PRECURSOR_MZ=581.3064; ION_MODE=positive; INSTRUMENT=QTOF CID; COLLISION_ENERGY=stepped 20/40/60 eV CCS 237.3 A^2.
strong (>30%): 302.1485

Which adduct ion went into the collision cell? [2M+Na]+. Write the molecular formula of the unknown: C14H21N3O3. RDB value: 6.
